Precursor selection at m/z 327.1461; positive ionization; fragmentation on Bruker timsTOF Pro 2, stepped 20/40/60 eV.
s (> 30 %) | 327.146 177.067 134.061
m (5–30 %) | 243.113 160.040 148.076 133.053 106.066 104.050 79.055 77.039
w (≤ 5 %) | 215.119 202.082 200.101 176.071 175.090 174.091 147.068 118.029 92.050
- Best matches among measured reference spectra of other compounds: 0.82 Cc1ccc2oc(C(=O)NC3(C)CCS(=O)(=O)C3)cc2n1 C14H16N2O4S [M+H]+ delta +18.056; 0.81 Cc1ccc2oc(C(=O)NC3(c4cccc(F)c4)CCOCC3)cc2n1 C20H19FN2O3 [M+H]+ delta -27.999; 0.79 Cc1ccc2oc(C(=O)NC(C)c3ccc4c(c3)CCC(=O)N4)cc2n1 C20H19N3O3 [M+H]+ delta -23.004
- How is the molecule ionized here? [M+H]+
- Which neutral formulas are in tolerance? C17H18N4O3 (+2.9 ppm), C13H23FO8 (+3.5 ppm), C11H19N8O2P (+6.0 ppm); 44 CHNOPSFCl formulas within 10 ppm
- Based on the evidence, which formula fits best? C17H18N4O3
- What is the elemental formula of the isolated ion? C17H19N4O3+
- Groups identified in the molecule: amide; pyridine; furan
- Identify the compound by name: N-[1-cyclopropyl-1-(5-methyl-1,2,4-oxadiazol-3-yl)ethyl]-5-methylfuro[3,2-b]pyridine-2-carboxamide
- 2D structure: Cc1ccc2oc(C(=O)NC(C)(c3noc(C)n3)C3CC3)cc2n1
